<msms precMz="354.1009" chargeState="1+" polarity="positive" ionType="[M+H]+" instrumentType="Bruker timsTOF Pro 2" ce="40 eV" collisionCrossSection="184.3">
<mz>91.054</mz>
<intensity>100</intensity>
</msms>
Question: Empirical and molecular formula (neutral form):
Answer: C19H16ClN3O2
Question: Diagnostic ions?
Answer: 91.054 = benzyl/tropylium
Question: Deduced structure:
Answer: O=C1CC(c2nc(-c3cccc(Cl)c3)no2)CN1Cc1ccccc1
